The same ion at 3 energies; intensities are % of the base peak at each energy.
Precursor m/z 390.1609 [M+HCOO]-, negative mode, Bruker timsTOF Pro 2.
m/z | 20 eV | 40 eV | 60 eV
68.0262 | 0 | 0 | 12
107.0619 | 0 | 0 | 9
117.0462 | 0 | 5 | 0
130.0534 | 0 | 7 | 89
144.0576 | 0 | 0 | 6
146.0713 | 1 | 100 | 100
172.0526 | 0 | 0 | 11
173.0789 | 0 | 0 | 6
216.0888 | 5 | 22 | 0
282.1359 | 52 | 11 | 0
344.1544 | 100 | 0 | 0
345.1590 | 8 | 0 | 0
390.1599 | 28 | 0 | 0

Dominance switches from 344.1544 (C17H22N5OS-) to 146.0713 (C8H8N3-) across the collision energy range.
FRAGMENTS	344.1544 C17H22N5OS-, 282.1359 C15H16N5O-, 216.0888 C10H10N5O-, 146.0713 C8H8N3-, 130.0534 C8H6N2-, 68.0262 C2H2N3-
FORMULA	C17H23N5OS
SMILES	CCSC1CCC(NC(=O)NCc2cccc(-n3cncn3)c2)C1
